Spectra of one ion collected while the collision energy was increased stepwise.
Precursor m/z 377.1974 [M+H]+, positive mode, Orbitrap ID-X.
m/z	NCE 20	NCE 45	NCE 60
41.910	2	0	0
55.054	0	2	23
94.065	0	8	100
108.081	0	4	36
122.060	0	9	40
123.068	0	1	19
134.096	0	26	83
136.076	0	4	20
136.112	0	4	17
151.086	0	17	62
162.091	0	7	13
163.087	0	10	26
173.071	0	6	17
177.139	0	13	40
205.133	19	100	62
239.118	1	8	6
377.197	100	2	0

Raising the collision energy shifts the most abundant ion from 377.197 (C22H25N4O2+) to 94.065 (C6H8N+).
{"fragments": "205.133 C12H17N2O+; 177.139 C11H17N2+; 173.071 C10H9N2O+; 163.087 C9H11N2O+; 162.091 C10H12NO+; 151.086 C8H11N2O+; 136.076 C8H10NO+; 123.068 C7H9NO+", "formula": "C22H24N4O2", "smiles": "Cn1ccc(CN2CCC(n3nc(-c4ccccc4)ccc3=O)CC2)cc1=O"}
